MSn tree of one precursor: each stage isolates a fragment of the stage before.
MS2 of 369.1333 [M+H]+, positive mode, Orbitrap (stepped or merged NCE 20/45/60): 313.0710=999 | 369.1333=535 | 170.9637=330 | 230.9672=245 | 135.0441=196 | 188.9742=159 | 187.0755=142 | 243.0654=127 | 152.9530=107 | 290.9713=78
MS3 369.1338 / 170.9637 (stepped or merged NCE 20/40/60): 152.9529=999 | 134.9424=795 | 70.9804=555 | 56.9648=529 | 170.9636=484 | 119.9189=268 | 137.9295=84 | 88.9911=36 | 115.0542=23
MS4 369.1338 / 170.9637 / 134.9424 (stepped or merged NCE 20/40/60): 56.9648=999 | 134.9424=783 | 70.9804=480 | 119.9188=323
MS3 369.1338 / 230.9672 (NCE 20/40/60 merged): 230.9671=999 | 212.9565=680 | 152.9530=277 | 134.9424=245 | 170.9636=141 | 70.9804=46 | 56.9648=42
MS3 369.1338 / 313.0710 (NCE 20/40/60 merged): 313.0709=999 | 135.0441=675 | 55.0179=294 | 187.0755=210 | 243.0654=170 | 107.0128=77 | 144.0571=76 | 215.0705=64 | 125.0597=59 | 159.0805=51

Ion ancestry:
C21H21O6+, minus C4H8 gives C17H13O6+
- Deduce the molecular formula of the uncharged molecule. C21H20O6
- Any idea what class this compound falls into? Flavonoids / Flavones
- How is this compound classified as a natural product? Shikimates and Phenylpropanoids; Flavonoids; Flavonols
- Identify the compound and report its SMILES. COc1ccc(-c2oc3c4c(cc(O)c3c(=O)c2O)OC(C)(C)CC4)cc1
- Chemical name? Anhydroicaritin
